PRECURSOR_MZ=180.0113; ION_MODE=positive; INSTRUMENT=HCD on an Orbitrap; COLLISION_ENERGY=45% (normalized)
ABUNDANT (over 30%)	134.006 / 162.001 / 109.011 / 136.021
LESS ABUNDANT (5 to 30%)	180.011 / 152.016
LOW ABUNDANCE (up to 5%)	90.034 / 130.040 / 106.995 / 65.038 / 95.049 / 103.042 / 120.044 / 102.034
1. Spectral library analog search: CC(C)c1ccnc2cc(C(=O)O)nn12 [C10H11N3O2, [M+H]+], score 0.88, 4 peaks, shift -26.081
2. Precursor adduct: [M+H]+
3. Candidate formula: C8H5NO2S
4. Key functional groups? carboxylic acid; benzene ring
5. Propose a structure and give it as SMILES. O=C(O)c1cccc2cnsc12
